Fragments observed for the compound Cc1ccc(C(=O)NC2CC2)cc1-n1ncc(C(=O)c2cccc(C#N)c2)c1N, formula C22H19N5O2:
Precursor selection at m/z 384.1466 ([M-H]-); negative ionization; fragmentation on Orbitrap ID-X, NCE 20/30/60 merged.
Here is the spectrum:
65.9981 <9>,
193.0511 <31>,
194.0353 <48>,
211.0620 <15>,
339.1238 <19>,
350.1030 <13>,
366.1343 <37>,
384.1451 <100>
